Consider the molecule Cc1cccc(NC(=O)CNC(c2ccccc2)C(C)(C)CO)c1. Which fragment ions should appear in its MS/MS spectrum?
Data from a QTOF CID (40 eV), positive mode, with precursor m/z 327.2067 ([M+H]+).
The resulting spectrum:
• [77.0391,4]
• [79.0552,6]
• [91.0550,52]
• [93.0584,3]
• [103.0553,5]
• [105.0706,100]
• [108.0814,96]
• [117.0705,7]
• [119.0858,2]
• [130.0784,2]
• [145.1021,12]
• [165.1028,7]
Ion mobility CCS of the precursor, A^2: 180.7
